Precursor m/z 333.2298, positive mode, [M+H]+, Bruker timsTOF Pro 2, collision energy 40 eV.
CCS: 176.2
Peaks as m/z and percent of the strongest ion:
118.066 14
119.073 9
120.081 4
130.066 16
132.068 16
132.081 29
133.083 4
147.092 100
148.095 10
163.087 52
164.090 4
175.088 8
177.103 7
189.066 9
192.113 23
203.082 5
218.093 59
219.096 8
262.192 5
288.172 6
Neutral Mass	332.2212
Precursor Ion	C18H29N4O2+
Formula	C18H28N4O2
Rdbe	7
Smiles	C(=O)(CNc1cccc2c1CN(C(C)C(C)C)C2)NC(=O)NCC
